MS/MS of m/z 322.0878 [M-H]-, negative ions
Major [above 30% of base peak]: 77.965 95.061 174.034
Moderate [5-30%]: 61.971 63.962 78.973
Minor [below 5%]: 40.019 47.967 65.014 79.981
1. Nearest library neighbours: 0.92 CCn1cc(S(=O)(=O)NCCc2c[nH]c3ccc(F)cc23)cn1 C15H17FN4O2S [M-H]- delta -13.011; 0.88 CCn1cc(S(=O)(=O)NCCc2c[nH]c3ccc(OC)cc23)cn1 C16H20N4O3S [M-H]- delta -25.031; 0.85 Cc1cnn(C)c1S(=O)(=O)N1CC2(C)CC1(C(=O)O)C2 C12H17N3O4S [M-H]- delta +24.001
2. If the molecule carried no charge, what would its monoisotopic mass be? 323.0940
3. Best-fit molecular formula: C14H17N3O4S
4. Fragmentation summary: 174.034 C5H8N3O2S-, 95.061 C5H7N2-, 77.965 NO2S-
5. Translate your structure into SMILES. Cc1c(S(=O)(=O)NCC(C(=O)O)c2ccccc2)cnn1C
6. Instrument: Orbitrap ID-X, MSn scans merged into one pseudo-MS2
7. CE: stepped or merged NCE 15/20/40/60
